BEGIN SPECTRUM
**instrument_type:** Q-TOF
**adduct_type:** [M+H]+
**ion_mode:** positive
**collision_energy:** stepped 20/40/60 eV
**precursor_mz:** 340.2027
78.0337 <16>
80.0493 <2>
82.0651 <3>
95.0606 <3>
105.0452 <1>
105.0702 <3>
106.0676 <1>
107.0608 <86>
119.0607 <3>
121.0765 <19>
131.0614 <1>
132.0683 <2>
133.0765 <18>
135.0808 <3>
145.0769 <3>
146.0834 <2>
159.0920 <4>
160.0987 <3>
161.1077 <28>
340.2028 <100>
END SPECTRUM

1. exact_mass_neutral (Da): 339.1947
2. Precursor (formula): C20H26N3O2+
3. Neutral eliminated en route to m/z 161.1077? C10H13NO2
4. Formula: C20H25N3O2
5. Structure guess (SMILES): Cc1ccc(C)c(OCC(=O)NC2CCN(c3ccccn3)CC2)c1
